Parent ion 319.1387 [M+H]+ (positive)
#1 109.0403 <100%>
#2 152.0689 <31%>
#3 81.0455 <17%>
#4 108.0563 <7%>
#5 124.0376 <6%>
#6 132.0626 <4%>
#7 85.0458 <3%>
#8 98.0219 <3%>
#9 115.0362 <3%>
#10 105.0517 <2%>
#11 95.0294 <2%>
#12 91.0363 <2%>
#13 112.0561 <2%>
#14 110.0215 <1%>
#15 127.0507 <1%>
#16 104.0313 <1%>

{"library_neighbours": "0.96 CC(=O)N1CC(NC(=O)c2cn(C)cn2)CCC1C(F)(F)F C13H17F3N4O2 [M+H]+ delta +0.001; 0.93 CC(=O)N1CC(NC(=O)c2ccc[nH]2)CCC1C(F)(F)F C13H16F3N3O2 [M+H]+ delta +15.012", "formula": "C13H17F3N4O2", "precursor_ion": "C13H18F3N4O2+", "name": "N-[1-acetyl-6-(trifluoromethyl)piperidin-3-yl]-2-methyl-1H-imidazole-4-carboxamide", "smiles": "CC(=O)N1CC(NC(=O)c2c[nH]c(C)n2)CCC1C(F)(F)F", "instrument": "Bruker timsTOF Pro 2", "collision_energy": "60 eV"}
